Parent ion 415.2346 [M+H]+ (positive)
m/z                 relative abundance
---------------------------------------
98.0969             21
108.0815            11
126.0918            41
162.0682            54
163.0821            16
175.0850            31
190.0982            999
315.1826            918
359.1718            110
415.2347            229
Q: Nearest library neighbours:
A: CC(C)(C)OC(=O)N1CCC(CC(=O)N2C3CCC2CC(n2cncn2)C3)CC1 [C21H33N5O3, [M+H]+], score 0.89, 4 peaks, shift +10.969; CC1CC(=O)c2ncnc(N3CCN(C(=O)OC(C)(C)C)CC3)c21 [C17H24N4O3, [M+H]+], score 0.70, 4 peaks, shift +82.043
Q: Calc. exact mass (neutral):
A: 414.2267
Q: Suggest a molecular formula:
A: C22H30N4O4
Q: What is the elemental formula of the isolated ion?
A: C22H31N4O4+
Q: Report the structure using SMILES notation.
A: Cc1cc(=O)c(-c2noc(C3CCN(C(=O)OC(C)(C)C)C(C)C3)n2)c2n1CCC2
Q: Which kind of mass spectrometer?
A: Bruker timsTOF Pro 2
Q: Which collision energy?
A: 20/40/60 eV combined
Q: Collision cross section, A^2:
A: 210.9
